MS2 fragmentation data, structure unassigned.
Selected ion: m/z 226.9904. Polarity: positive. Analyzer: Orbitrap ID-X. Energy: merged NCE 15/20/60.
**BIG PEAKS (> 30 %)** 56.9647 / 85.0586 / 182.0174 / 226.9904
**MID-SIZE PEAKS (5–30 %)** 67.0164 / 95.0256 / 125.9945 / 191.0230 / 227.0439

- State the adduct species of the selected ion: [M+Na]+
- MONOISOTOPIC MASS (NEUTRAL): 204.0010
- Proposed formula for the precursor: C7H9NaO3PS+
- Which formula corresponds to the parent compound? C7H9O3PS
- What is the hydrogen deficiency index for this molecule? 4
- functional_groups: carboxylic acid, thiophene
- Annotation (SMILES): CP(C)(=O)c1csc(C(=O)O)c1
